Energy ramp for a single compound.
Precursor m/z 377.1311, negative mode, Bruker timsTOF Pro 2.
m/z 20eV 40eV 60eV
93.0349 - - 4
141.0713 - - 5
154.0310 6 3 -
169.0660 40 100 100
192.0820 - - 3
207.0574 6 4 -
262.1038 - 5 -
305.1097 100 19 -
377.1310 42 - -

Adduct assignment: [M-H]-. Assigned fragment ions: 169.0660 C12H9O-. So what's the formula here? C22H19FN2O3. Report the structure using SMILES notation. CC(Oc1ccc(-c2ccccc2)cc1)C(=O)Nc1ccc(F)c(C(N)=O)c1.
